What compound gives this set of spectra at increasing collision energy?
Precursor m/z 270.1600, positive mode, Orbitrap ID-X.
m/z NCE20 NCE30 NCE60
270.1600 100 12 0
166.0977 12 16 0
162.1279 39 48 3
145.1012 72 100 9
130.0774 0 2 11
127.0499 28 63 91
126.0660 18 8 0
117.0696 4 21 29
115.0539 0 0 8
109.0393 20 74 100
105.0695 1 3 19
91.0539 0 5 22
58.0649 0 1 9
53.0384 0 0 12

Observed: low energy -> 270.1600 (C16H20N3O+) base peak; high energy -> 109.0393 (C5H5N2O+) base peak.
Adduct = [M+H]+
Formula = C16H19N3O
Smiles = CCC1Cc2ccccc2CN1C(=O)c1cc(C)[nH]n1
